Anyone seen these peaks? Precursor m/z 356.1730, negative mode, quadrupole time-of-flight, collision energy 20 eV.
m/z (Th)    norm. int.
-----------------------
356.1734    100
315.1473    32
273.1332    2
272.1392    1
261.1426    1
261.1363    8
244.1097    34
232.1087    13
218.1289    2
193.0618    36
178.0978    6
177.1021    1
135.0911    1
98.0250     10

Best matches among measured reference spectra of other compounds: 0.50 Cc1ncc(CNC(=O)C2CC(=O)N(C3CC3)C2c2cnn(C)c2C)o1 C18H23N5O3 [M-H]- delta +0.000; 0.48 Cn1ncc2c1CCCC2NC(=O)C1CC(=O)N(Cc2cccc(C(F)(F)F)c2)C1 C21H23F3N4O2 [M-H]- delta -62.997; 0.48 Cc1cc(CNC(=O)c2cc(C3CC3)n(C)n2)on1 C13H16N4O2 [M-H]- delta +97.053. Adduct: [M-H]-. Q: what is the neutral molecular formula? C18H23N5O3. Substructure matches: amide, lactam, pyrazole. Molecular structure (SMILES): Cc1cc(CNC(=O)C2CC(=O)N(C3CC3)C2c2cnn(C)c2C)on1.
